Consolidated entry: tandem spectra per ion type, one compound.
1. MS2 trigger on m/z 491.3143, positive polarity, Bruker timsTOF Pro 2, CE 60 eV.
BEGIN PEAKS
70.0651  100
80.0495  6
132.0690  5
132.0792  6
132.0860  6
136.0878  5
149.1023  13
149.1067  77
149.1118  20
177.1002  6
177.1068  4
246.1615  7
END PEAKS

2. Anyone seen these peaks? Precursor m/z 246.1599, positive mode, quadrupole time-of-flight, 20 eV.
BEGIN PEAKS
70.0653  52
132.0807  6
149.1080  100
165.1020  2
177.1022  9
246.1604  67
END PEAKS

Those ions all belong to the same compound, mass 245.1535 from 491.3143 as [2M+H]+, 245.1526 from 246.1599 as [M+H]+.
So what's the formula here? C14H19N3O. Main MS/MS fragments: from the [2M+H]+ precursor, 246.1615 C14H20N3O+, 149.1067 C9H13N2+, 132.0792 C9H10N+, 80.0495 C5H6N+, 70.0651 C4H8N+. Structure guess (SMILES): n1cccc(C2CCCN2C(=O)C2CCCN2)c1. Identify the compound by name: 3-{1-[(2S)-pyrrolidine-2-carbonyl]pyrrolidin-2-yl}pyridine.
